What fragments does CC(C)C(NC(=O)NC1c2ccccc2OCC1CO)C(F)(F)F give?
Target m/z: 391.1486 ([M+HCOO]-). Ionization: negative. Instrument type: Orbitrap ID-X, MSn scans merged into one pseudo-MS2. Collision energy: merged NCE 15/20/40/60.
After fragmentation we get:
idx|Mass|rel. int.|ion
1|41.998|26|CNO-
2|44.014|11|CH2NO-
3|44.998|12|
4|90.035|3|C6H4N-
5|93.034|16|C6H5O-
6|118.030|17|C7H4NO-
7|120.045|17|C7H6NO-
8|148.040|61|C8H6NO2-
9|148.077|16|C9H10NO-
10|160.076|3|C10H10NO-
11|176.072|3|C10H10NO2-
12|178.087|10|C10H12NO2-
13|204.066|80|C11H10NO3-
14|305.130|5|C16H18FN2O3-
15|325.137|22|C16H19F2N2O3-
16|345.143|100|C16H20F3N2O3-
